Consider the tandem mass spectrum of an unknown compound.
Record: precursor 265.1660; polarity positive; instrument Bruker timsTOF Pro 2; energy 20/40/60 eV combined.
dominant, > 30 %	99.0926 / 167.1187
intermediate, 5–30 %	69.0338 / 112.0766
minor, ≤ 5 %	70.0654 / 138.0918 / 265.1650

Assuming [M+H]+, subtracting the adduct gives 265.1660 - 1.0073 = 264.1587 Da for the neutral.
Of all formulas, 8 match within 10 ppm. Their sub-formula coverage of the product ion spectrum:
C13H20N4O2 +0.4 ppm, 100%
C8H21ClN8 +3.6 ppm, 30%
C10H21FN4O3 -4.0 ppm, 98%
C11H25N2O3P -5.9 ppm, 98%
C11H19F3N4 +9.6 ppm, 32%
Final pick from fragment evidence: C13H20N4O2, at +0.4 ppm, RDBE 6.
Reading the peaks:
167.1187 C9H15N2O+, loss of C4H6N2O
138.0918 C8H12NO+, loss of C5H9N3O
112.0766 C6H10NO+, loss of C7H11N3O
99.0926 C5H11N2+, loss of C8H10N2O2
69.0338 C4H5O+, loss of C9H16N4O
Putative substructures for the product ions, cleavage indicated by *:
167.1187 *CN1CCN(C(=O)C2CC2)CC1
138.0918 *CCN(CC*)C(=O)C1CC1
99.0926 *CN1CCN(*)CC1
69.0338 *C(=O)C1CC1
All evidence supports C13H20N4O2 with the connectivity CCc1nnc(CN2CCN(C(=O)C3CC3)CC2)o1.
